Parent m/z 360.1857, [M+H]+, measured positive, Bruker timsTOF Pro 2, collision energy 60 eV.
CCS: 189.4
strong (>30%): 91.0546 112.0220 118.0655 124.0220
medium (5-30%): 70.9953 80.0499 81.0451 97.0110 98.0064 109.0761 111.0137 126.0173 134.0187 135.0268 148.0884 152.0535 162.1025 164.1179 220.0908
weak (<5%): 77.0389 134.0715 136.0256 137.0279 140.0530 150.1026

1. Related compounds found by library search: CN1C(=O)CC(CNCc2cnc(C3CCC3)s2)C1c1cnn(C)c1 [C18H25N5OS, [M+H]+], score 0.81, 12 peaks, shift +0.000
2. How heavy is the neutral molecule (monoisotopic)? 359.1780
3. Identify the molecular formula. C18H25N5OS
4. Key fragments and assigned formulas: 135.0268 C8H7S+; 124.0220 C6H6NS+; 118.0655 C8H8N+; 112.0220 C5H6NS+; 111.0137 C5H5NS+; 109.0761 C6H9N2+; 81.0451 C4H5N2+; 80.0499 C5H6N+
5. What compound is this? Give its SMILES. CCn1cc(C2NC(=O)CCC2NCc2cnc(C3CCC3)s2)cn1
